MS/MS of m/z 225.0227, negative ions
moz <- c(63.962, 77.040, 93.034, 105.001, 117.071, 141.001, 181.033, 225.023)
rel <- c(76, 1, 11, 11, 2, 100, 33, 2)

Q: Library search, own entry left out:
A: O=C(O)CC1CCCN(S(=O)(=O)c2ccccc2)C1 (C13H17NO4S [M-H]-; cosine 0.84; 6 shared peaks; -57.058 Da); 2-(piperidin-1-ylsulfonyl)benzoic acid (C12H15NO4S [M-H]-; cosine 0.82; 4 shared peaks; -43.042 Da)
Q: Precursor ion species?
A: [M-H]-
Q: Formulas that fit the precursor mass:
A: C10H10O4S (0.0 ppm), C8H12F2OS2 (+0.9 ppm), C8H4F2N4O2 (-1.1 ppm), C5H11ClN4O2S (+3.8 ppm), C11H3FN4O (+3.9 ppm); 9 CHNOPSFCl formulas within 5 ppm
Q: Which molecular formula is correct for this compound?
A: C10H10O4S
Q: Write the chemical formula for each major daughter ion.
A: 181.033 C9H9O2S-, 141.001 C6H5O2S-, 105.001 C3H5O2S-, 63.962 O2S-
Q: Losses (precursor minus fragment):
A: CO2 (carbon dioxide) to 181.033
Q: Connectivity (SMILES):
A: O=C(O)C1(S(=O)(=O)c2ccccc2)CC1
Q: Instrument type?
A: Orbitrap ID-X, MSn scans merged into one pseudo-MS2
Q: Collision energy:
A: NCE 15/20/40/60 merged
